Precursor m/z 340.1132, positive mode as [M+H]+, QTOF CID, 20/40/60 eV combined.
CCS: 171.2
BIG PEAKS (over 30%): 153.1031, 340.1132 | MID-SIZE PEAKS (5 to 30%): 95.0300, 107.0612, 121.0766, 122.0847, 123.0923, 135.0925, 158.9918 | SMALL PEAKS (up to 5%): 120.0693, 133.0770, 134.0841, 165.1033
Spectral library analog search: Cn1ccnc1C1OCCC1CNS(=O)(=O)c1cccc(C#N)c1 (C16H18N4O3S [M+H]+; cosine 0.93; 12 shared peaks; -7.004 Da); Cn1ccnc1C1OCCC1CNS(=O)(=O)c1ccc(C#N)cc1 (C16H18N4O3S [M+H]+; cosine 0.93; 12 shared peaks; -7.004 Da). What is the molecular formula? C15H18FN3O3S. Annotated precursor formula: C15H19FN3O3S+. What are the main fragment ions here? 158.9918 C6H4FO2S+, 95.0300 C6H4F+. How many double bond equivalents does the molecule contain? 8. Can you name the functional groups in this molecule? sulfonamide, benzene ring, imidazole, aryl fluoride. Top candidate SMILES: Cn1ccnc1C1OCCC1CNS(=O)(=O)c1ccccc1F.
